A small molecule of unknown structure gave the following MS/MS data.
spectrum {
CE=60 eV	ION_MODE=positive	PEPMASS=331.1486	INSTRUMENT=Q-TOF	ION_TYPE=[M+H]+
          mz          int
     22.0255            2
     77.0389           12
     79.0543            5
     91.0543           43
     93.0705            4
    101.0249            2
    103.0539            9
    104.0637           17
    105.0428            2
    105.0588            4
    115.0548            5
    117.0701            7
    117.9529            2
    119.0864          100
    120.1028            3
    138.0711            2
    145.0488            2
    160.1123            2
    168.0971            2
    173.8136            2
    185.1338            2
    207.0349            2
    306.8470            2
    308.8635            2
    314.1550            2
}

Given [M+H]+, one obtains M = 331.1486 - 1.0073 = 330.1413 Da.
Formula: C18H22N2O2S, +3.4 ppm, RDBE 9 (one of 57 candidates at 10 ppm).
Peak-by-peak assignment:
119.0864 C9H11+, loss of C9H12N2O2S
104.0637 C8H8+, loss of C10H15N2O2S
103.0539 C8H7+, loss of C10H16N2O2S
91.0543 C7H7+, loss of C11H16N2O2S; benzyl/tropylium
77.0389 C6H5+, loss of C12H18N2O2S; phenyl
Fragment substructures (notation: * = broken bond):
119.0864 *Cc1ccc(C)c(C)c1
104.0637 *c1ccc(C)c(C)c1
103.0539 *c1ccc(C)c(C)c1
77.0389 *c1cccc(*)c1
Correct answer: Cc1ccc(CNc2cccc(S(=O)(=O)NC3CC3)c2)cc1C with formula C18H22N2O2S
